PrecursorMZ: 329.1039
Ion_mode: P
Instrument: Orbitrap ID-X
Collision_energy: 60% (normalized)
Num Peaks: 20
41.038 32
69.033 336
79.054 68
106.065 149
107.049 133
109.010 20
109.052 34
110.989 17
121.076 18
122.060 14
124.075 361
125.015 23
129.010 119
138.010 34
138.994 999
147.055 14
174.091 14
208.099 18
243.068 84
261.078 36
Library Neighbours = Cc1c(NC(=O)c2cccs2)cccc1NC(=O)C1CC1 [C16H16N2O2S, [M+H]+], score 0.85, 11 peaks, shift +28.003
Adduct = [M+H]+
Candidate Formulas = C14H15F3N4S (-1.0 ppm), C18H17ClN2O2 (-3.8 ppm), C14H13ClN8 (+4.4 ppm); 37 CHNOPSFCl formulas within 5 ppm
Formula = C18H17ClN2O2
Rdbe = 11
Smiles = Cc1c(NC(=O)c2cccc(Cl)c2)cccc1NC(=O)C1CC1
